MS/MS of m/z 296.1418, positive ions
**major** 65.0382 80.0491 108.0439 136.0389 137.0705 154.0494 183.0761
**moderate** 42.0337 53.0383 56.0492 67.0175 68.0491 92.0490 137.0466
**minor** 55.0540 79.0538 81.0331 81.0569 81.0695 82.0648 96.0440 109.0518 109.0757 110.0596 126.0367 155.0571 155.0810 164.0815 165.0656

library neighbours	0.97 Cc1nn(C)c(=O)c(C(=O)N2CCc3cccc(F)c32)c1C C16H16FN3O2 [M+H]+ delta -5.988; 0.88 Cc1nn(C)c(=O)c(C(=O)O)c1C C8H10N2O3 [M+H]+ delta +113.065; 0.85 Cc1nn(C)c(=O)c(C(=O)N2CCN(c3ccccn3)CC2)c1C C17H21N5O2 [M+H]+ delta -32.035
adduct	[M+H]+
candidate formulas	C9H22ClN7S (-0.2 ppm), C11H19F2N3O4 (+0.5 ppm), C14H21N3O2S (-3.1 ppm), C11H23Cl2N5 (+5.0 ppm); 11 CHNOPSFCl formulas within 5 ppm
formula	C14H21N3O2S
smiles	C1(C)CN(C(=O)c2c(C)c(C)nn(C)c2=O)CC(C)S1
instrument	Orbitrap ID-X
collision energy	60% (normalized)
